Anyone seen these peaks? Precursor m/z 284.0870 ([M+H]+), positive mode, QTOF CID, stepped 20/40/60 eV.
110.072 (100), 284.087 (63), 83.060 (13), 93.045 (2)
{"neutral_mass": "283.0791", "candidate_formulas": "C12H14FN3O2S (+2.3 ppm), C7H15ClFN7S (+5.3 ppm), C12H17N3OS2 (-5.6 ppm), C15H13N3OS (+6.3 ppm), C9H18FN3O2S2 (-9.6 ppm); 31 CHNOPSFCl formulas within 10 ppm", "formula": "C12H14FN3O2S", "fragments": "110.072 C5H8N3+, 83.060 C4H7N2+", "name": "N-(1,3-dimethyl-1H-pyrazol-5-yl)-3-fluoro-4-methylbenzene-1-sulfonamide", "smiles": "Cc1cc(NS(=O)(=O)c2ccc(C)c(F)c2)n(C)n1"}
